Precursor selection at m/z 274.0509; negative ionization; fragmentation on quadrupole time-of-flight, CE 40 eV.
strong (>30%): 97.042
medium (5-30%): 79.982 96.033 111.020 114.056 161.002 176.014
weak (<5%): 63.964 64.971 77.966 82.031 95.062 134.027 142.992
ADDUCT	[M-H]-
CANDIDATE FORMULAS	C9H13N3O5S (+2.1 ppm), C14H10FNO4 (-4.4 ppm), C10H14FN3OS2 (+7.1 ppm); 43 CHNOPSFCl formulas within 10 ppm
FORMULA	C9H13N3O5S
FRAGMENTS	161.002 C4H5N2O3S-, 97.042 C4H5N2O-, 79.982 H2NO2S-
RDBE	5
SMILES	Cc1onc(N)c1S(=O)(=O)NC1CC(C(=O)O)C1
